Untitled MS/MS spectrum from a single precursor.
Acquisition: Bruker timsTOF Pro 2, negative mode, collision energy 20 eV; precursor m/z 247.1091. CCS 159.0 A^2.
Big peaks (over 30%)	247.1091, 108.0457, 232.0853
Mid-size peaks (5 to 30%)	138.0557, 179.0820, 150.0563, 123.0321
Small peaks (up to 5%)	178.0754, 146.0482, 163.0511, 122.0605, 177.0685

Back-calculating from [M-H]-, 247.1091 + 1.0073 yields a neutral mass of 248.1164 Da.
Even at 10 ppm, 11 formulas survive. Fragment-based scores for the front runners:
C13H16N2O3 +1.1 ppm, 100%
C10H17FN2O4 -3.5 ppm, 81%
C8H17ClN6O +4.6 ppm, 100%
C7H17N6O2P +5.3 ppm, 100%
Result: C13H16N2O3 (+1.1 ppm, RDBE 7). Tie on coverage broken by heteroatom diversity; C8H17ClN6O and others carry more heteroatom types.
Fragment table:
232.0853 C12H12N2O3-, loss of a methyl radical (CH3)
179.0820 C9H11N2O2-, loss of C4H4O
150.0563 C8H8NO2-, loss of C5H7NO
138.0557 C7H8NO2-, loss of C6H7NO
108.0457 C6H6NO-, loss of C7H9NO2
Substructures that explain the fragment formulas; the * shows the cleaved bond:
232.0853 *c1cc(O)nc(C(=O)N2CC(O)(C3CC3)C2)c1
179.0820 *CN(C*)C(=O)c1cc(C)cc(O)n1
108.0457 *c1cc(C)cc(O)n1
Output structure Cc1cc(O)nc(C(=O)N2CC(O)(C3CC3)C2)c1, formula C13H16N2O3.
